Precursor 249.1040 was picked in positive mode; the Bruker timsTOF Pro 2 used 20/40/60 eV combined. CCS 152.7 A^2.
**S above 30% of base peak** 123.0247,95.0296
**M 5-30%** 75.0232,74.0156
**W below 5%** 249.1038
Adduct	[M+H]+
Formula	C13H13FN2O2
Name	3-fluoro-N-methyl-N-[(5-methyl-1,2-oxazol-3-yl)methyl]benzamide
Smiles	Cc1cc(CN(C)C(=O)c2cccc(F)c2)no1
